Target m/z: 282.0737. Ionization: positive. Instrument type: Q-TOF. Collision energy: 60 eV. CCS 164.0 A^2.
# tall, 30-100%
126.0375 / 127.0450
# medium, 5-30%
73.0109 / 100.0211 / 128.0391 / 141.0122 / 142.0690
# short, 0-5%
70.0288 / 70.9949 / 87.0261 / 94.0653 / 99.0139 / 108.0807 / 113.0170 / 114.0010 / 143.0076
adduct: [M+H]+
candidate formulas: C12H15N3OS2 (+2.7 ppm), C11H20ClNOS2 (-3.8 ppm), C20H8FN (+8.3 ppm); 42 CHNOPSFCl formulas within 10 ppm
formula: C12H15N3OS2
smiles: Cc1cnc(NC(=O)c2sc(C(C)C)nc2C)s1
